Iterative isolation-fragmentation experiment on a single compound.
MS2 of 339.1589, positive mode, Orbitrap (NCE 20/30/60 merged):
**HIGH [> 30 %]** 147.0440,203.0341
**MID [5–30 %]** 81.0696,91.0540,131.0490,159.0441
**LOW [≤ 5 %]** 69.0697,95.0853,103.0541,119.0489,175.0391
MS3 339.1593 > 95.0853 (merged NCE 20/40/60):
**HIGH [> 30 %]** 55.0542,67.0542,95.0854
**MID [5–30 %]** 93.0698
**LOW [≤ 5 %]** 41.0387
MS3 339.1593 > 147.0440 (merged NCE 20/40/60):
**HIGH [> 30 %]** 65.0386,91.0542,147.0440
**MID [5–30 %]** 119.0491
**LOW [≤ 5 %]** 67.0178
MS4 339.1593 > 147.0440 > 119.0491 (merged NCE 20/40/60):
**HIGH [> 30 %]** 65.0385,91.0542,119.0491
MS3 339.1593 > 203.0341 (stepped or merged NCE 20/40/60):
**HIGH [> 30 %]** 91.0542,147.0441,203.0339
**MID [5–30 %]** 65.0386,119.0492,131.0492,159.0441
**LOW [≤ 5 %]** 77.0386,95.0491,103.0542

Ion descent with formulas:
C21H23O4+ -(C10H16)-> C11H7O4+
{"adduct": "[M+H]+", "formula": "C21H22O4", "class": "Lipids and lipid-like molecules > Prenol lipids > Terpene lactones", "name": "Bergamottin", "smiles": "CC(C)=CCCC(C)=CCOc1c2ccoc2cc2oc(=O)ccc12"}
